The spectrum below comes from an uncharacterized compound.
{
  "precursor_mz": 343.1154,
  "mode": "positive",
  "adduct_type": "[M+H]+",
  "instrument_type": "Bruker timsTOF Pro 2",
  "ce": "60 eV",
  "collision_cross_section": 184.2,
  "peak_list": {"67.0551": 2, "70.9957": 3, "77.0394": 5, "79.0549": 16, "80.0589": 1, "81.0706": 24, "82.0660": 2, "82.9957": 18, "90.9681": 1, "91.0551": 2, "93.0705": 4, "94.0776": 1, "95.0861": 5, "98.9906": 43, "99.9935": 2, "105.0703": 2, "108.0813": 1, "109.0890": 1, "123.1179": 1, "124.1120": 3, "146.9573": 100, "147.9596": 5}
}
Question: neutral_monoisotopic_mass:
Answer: 342.1072
Question: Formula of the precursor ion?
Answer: C15H23N2O3S2+
Question: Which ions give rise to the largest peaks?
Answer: 146.9573 C4H3O2S2+, 95.0861 C7H11+, 82.9957 C4H3S+, 81.0706 C6H9+, 79.0549 C6H7+
Question: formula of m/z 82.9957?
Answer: C4H3S+
Question: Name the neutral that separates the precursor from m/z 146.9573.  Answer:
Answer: C11H20N2O
Question: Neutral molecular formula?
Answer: C15H22N2O3S2
Question: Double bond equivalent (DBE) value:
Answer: 6
Question: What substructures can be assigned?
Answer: amide; sulfonamide; thiophene
Question: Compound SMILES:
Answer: O=S(=O)(NCC(=O)N1CC=C(C(C)(C)C)CC1)c1cccs1
